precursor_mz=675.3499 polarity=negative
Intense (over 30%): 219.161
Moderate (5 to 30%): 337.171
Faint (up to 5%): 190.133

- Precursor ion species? [2M-H]-
- Formula: C16H26N4O2S
- Degrees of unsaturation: 6
- Suggested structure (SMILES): C=CCCS(=O)(=O)N1CC(c2nc(C(C)C)n[nH]2)C(C2CC2)C1
- Structure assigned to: rac-5-[(3R,4R)-1-(but-3-ene-1-sulfonyl)-4-cyclopropylpyrrolidin-3-yl]-3-(propan-2-yl)-1H-1,2,4-triazole
- Instrument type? Bruker timsTOF Pro 2
- Collision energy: 60 eV
- Collision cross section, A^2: 253.2
